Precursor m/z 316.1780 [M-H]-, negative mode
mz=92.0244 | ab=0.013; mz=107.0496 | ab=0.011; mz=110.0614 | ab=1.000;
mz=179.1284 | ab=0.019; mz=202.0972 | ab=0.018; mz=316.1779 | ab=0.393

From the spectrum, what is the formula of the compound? C16H23N5O2
Major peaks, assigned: 110.0614 C6H8NO-
If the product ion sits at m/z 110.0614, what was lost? C10H14N4O
Notes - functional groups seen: amide; tertiary amine; piperazine; imidazole
SMILES: CCN1CCN(C(=O)c2cc(C(C)C)on2)CC1c1ncc[nH]1
Which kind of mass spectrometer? Bruker timsTOF Pro 2
Which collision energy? 20/40/60 eV combined
Collision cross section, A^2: 174.1
